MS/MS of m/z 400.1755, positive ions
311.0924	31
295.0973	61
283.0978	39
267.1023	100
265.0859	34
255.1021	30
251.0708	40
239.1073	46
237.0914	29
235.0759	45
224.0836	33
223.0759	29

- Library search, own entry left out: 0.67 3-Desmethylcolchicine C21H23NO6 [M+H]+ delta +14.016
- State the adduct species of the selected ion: [M+H]+
- Predicted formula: C22H25NO6
- Key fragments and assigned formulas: 295.0973 C18H15O4+, 283.0978 C17H15O4+, 267.1023 C17H15O3+, 265.0859 C17H13O3+, 251.0708 C16H11O3+, 239.1073 C16H15O2+, 235.0759 C16H11O2+, 224.0836 C15H12O2+
- Seeing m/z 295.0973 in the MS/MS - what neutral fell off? C4H11NO2
- Assigned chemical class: Tropones
- To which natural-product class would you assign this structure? Alkaloids > Tyrosine alkaloids > Phenethylisoquinoline alkaloids
- Putative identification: colchicine
- Tentative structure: COc1c(OC)c(OC)cc2c1-c1ccc(OC)c(=O)cc1C(NC(C)=O)CC2
- Identify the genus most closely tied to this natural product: Colchicum
- Instrument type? Orbitrap ID-X
- Energy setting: 60% (normalized)
